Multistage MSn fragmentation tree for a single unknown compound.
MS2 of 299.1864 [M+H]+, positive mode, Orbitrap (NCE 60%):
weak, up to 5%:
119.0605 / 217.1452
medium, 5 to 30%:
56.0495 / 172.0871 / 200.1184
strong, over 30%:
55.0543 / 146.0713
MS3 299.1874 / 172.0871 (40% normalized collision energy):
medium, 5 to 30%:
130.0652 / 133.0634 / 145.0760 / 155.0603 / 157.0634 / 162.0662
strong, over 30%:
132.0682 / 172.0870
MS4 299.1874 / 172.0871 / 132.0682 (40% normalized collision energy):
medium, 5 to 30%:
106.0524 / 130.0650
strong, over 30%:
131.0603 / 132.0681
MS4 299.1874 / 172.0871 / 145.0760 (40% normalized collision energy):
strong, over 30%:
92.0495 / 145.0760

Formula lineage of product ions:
C17H23N4O+, minus C7H13NO gives C10H10N3+, minus C2H2N gives C8H8N2+
C17H23N4O+, minus C7H13NO gives C10H10N3+, minus CHN gives C9H9N2+
What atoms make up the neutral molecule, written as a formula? C17H22N4O
Suggested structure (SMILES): c12ccccc1[nH]c(N1CCC(NC(=O)C3CCC3)CC1)n2
